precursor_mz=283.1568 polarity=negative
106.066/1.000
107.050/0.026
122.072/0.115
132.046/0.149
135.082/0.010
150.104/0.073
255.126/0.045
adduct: [M-H]-
formula: C16H20N4O
fragments: 255.126 C14H15N4O-, 150.104 C8H12N3-, 132.046 C8H6NO-, 122.072 C6H8N3-, 106.066 C7H8N-
smiles: Cc1ccc(CC(=O)Nc2cc(C3CCC3)nn2C)cn1
name: N-(3-cyclobutyl-1-methyl-1H-pyrazol-5-yl)-2-(6-methylpyridin-3-yl)acetamide
instrument: Bruker timsTOF Pro 2
collision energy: 40 eV
ccs: 179.7
